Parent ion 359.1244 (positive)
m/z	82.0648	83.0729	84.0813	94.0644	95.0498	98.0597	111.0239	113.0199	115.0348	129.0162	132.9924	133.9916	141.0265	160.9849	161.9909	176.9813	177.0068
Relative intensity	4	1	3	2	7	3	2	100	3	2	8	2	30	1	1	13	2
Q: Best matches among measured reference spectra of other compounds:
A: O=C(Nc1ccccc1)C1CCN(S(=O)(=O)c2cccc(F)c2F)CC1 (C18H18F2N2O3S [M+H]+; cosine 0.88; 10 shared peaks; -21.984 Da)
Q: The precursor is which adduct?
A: [M+H]+
Q: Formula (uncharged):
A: C16H20F2N2O3S
Q: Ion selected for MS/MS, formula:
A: C16H21F2N2O3S+
Q: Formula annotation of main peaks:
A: 176.9813 C6H3F2O2S+, 113.0199 C6H3F2+, 82.0648 C5H8N+
Q: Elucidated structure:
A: O=C(NCC1CC1)C1(NS(=O)(=O)c2cccc(F)c2F)CCCC1
Q: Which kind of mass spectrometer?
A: Bruker timsTOF Pro 2
Q: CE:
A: 60 eV
Q: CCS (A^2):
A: 177.6
